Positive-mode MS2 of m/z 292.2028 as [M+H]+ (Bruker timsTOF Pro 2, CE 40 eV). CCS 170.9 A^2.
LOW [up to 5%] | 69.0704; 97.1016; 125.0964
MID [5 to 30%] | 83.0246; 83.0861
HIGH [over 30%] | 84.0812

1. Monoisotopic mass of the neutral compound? 291.1947
2. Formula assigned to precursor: C16H26N3O2+
3. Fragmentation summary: 97.1016 C7H13+, 84.0812 C5H10N+, 83.0861 C6H11+, 83.0246 C3H3N2O+
4. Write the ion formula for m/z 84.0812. C5H10N+
5. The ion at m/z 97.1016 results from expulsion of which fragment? C9H13N3O2
6. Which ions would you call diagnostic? 84.0812 = tetrahydropyridinium (piperidine type)
7. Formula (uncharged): C16H25N3O2
8. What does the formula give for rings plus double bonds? 6
9. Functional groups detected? amide, piperidine
10. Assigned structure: o1nc(C)nc1C1CCCCN1C(=O)CC(C)(C)C1CC1
